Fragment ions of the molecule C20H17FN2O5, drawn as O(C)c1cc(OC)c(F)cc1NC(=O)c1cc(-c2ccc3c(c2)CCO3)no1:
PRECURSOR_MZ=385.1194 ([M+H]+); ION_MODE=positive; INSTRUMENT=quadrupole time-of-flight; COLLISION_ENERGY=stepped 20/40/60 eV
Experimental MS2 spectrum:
77.039(4), 91.054(4) C7H7+, 103.055(11) C8H7+,
119.050(2) C8H7O+, 130.066(7) C9H8N+, 156.046(2) C7H7FNO2+,
158.061(72) C10H8NO+, 186.056(100) C8H9FNO3+, 188.071(4),
385.120(12) C20H18FN2O5+
